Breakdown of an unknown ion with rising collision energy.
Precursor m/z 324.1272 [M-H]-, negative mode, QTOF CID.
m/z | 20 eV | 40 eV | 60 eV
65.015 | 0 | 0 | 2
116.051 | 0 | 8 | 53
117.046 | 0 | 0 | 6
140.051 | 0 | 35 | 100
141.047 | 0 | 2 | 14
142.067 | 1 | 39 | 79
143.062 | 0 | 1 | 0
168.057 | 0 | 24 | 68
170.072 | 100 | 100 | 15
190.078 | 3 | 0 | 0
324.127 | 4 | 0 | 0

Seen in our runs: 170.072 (C10H8N3-) tops the low-energy scan, 140.051 (C10H6N-) tops the high-energy scan.
What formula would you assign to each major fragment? 170.072 C10H8N3-; 168.057 C10H6N3-; 142.067 C10H8N-; 140.051 C10H6N-. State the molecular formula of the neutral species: C17H16FN5O. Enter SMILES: O=C(NCc1cccnc1)Nc1ccnn1Cc1ccccc1F.
